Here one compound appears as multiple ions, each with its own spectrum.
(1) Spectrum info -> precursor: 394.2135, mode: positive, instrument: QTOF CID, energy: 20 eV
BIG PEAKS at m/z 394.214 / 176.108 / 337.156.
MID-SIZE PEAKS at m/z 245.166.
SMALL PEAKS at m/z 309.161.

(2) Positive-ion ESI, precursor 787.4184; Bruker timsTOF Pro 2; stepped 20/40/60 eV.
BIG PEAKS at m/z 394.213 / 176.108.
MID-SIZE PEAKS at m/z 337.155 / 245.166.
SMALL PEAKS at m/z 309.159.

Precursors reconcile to 393.2062 from 394.2135 as [M+H]+; 393.2056 from 787.4184 as [2M+H]+.
{"formula": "C23H27N3O3", "fragments": "from the [M+H]+ precursor, 337.156 C20H21N2O3+; 309.161 C19H21N2O2+; 176.108 C11H14NO+", "smiles": "c12ccccc1N(CC(=O)NCc1cccc(C(=O)NC3CC3)c1)CC(C)(C)O2", "name": "N-cyclopropyl-3-{[2-(2,2-dimethyl-3,4-dihydro-2H-1,4-benzoxazin-4-yl)acetamido]methyl}benzamide"}
